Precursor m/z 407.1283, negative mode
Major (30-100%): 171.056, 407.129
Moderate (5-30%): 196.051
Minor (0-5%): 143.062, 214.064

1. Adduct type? [M-H]-
2. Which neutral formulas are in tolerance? C22H21ClN4O2 (+0.7 ppm), C11H28N4O8S2 (+1.8 ppm), C13H25N6O5PS (+2.7 ppm), C18H27Cl2FN2O3 (-6.6 ppm), C12H18F2N8O6 (+9.4 ppm); 185 CHNOPSFCl formulas within 10 ppm
3. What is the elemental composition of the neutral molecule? C22H21ClN4O2
4. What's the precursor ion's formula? C22H20ClN4O2-
5. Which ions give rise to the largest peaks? 196.051 C11H6N3O-, 171.056 C10H7N2O-
6. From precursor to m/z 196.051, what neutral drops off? C11H14ClNO
7. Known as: N-[1-(2-chlorophenyl)piperidin-3-yl]-6-oxo-1,6-dihydro-[2,4'-bipyridine]-5-carboxamide
8. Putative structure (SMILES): O=C(NC1CCCN(c2ccccc2Cl)C1)c1ccc(-c2ccncc2)[nH]c1=O
9. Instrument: Bruker timsTOF Pro 2
10. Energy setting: 40 eV
11. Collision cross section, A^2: 207.2
